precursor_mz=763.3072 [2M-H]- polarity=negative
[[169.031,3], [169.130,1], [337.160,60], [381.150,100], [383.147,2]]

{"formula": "C18H26N2O5S", "groups": "carboxylic acid; amide; sulfonamide; benzene ring; piperidine", "name": "2,6-dimethyl-3-{[3-(2-methylpropanamido)piperidin-1-yl]sulfonyl}benzoic acid", "smiles": "Cc1ccc(S(=O)(=O)N2CCCC(NC(=O)C(C)C)C2)c(C)c1C(=O)O", "instrument": "Bruker timsTOF Pro 2", "collision_energy": "40 eV", "ccs": "262.4"}
